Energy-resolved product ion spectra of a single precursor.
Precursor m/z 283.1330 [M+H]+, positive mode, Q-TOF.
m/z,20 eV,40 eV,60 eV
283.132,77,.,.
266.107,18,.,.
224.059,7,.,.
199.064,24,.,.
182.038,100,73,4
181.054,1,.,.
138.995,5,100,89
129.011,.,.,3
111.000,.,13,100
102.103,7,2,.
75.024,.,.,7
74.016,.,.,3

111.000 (C6H4Cl+) becomes the base peak at high energy, while 182.038 (C9H9ClNO+) holds that role at low energy.
Q: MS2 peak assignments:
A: 266.107 C13H17ClN3O+, 182.038 C9H9ClNO+, 138.995 C7H4ClO+, 111.000 C6H4Cl+
Q: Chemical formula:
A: C13H19ClN4O
Q: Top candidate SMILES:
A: CC(C)NC(N)=NCCNC(=O)c1ccc(Cl)cc1
